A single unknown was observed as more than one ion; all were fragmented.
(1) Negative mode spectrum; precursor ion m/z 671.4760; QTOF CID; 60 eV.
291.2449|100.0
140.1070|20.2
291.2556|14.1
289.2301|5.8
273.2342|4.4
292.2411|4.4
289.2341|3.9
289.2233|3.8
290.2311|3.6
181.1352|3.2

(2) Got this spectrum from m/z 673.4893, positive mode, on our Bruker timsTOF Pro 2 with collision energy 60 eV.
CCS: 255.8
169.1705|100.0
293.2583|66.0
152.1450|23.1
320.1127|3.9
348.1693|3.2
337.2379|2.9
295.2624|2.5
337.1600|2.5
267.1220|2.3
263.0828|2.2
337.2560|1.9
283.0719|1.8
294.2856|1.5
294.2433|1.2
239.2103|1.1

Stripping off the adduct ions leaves 336.2416 from 671.4760 as [2M-H]-; 336.2410 from 673.4893 as [2M+H]+.
Question: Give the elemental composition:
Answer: C19H32N2O3
Question: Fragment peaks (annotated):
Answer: from the [2M+H]+ precursor, 293.2583 C18H33N2O+; 169.1705 C10H21N2+; 152.1450 C10H18N+
Question: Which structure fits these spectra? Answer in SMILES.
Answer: O=C(O)C1(C(=O)NCC2CCN(CC3CC3)CC2)CCCCCC1
